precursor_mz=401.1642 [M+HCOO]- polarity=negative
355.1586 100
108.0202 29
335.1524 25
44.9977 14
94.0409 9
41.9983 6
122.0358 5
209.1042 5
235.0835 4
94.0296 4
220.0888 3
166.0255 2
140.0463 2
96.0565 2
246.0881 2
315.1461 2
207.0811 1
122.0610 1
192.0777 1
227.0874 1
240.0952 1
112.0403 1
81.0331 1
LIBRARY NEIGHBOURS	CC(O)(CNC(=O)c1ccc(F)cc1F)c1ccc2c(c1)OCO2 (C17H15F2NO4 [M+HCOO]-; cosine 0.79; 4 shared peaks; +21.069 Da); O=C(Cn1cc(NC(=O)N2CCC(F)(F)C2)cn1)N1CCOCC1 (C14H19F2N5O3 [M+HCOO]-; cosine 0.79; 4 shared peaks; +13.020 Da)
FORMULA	C16H22F2N4O3
RDBE	7
GROUPS	amide, morpholine, pyrazole
SMILES	O=C(Nc1ccn(CC(=O)N2CCOCC2)n1)C1CCC(F)(F)CC1
INSTRUMENT	Orbitrap ID-X, MSn scans merged into one pseudo-MS2
COLLISION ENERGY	merged NCE 15/20/40/60
